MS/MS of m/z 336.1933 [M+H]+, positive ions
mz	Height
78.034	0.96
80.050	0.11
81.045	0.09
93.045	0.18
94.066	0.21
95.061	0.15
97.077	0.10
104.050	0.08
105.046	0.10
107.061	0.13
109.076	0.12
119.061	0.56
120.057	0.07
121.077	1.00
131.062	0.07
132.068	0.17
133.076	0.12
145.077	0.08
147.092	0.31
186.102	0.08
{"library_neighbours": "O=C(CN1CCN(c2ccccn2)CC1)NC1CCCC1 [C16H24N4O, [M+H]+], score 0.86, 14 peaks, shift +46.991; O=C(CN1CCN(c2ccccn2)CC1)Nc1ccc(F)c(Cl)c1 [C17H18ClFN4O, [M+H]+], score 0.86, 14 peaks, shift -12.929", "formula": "C18H21N7", "precursor_ion": "C18H22N7+", "fragments": "147.092 C9H11N2+, 121.077 C7H9N2+, 119.061 C7H7N2+, 93.045 C5H5N2+, 78.034 C5H4N+", "smiles": "Cc1cc(C)n(-c2cncc(N3CCN(c4ccccn4)CC3)n2)n1", "instrument": "Bruker timsTOF Pro 2", "collision_energy": "60 eV", "ccs": "173.0"}
